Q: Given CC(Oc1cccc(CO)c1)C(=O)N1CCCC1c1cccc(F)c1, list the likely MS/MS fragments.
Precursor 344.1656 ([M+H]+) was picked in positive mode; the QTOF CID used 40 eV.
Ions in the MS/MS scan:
#m/z (Th) | int | Ion
70.0658 | 14.7 | C4H8N+
79.0551 | 26.4 | 
91.0551 | 37.3 | 
105.0706 | 18.7 | 
107.0500 | 83.3 | 
107.0862 | 22.0 | 
109.0456 | 37.0 | C7H6F+
112.0764 | 26.5 | C6H10NO+
121.0654 | 13.9 | 
123.0613 | 16.1 | C8H8F+
133.0653 | 31.2 | C9H9O+
135.0805 | 24.6 | C9H11O+
146.0530 | 13.0 | C10H7F+
147.0608 | 52.6 | C10H8F+
148.0681 | 13.2 | C10H9F+
149.0764 | 66.6 | C10H10F+
161.0771 | 15.7 | 
164.0873 | 100.0 | C10H11FN+
192.1191 | 17.8 | C12H15FN+
220.1138 | 31.7 | C13H15FNO+
CCS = 177.4
